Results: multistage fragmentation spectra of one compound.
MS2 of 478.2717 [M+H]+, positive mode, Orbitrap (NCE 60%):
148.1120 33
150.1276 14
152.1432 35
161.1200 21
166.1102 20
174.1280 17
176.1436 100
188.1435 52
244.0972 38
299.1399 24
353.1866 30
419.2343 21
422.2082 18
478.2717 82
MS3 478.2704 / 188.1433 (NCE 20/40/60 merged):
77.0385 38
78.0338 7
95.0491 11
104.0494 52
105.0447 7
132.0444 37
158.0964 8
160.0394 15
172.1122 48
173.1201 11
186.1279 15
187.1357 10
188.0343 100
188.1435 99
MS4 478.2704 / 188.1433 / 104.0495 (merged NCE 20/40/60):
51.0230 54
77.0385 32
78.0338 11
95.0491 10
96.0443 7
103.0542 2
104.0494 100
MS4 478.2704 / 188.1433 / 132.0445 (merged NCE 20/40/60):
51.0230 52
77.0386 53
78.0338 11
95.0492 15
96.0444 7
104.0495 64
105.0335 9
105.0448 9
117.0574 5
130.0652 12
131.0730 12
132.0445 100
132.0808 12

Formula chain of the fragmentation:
C28H36N3O4+, minus C15H18N2O4 gives C13H18N+, minus C6H12 gives C7H6N+
formula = C28H35N3O4
smiles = CC1CCN2CC34CC5(C(=O)Nc6c5ccc5c6C(=O)CC(C)(C)O5)C(C)(C)C3CC12C(=O)N4C
